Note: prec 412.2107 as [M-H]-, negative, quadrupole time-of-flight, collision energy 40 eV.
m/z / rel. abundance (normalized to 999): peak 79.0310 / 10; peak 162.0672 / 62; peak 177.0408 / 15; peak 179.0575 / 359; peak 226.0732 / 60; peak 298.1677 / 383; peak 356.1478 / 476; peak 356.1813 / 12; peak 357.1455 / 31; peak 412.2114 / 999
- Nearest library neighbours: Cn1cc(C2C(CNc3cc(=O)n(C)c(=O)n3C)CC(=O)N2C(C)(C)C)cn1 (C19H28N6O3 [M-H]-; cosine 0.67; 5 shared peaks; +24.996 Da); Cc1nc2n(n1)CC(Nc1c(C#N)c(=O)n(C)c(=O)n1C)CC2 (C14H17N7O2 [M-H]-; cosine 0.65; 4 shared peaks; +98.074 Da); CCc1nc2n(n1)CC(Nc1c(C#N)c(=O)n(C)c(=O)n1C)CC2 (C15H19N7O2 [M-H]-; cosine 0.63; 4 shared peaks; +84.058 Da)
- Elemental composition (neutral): C20H27N7O3
- Compound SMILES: Cn1cc(C2C(CNc3c(C#N)c(=O)n(C)c(=O)n3C)CC(=O)N2C(C)(C)C)cn1
